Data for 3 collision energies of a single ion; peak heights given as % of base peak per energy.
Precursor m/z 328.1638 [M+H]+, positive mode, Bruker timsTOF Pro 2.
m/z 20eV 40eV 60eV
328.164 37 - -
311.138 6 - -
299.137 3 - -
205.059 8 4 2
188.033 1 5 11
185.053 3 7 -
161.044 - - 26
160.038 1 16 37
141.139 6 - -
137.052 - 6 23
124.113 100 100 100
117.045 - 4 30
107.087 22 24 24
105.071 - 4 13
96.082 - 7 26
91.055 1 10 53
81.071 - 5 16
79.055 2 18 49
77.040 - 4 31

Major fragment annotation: 188.033 C8H5F3NO+; 161.044 C7H6F3N+; 160.038 C7H5F3N+; 124.113 C8H14N+; 117.045 C7H5N2+; 96.082 C6H10N+; 81.071 C6H9+
Formula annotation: C16H20F3N3O
Assigned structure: c1(CC(=O)NC2CCC3(CC2)CC3N)cnccc1C(F)(F)F
